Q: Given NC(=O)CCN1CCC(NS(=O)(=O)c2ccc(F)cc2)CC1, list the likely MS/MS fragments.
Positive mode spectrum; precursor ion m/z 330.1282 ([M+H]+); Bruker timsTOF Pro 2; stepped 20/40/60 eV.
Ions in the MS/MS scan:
<mz>271.092 330.128 111.092 95.029 158.992 96.081 228.049 273.090 84.081 155.118</mz>
<rel>100.0 48.3 25.7 24.6 12.7 7.0 7.0 6.4 2.4 2.2</rel>
<ion>"C12H16FN2O2S+" "C14H21FN3O3S+" "C6H11N2+" "C6H4F+" "C6H4FO2S+" "C6H10N+" "C10H11FNO2S+" "" "C5H10N+" "C8H15N2O+"</ion>
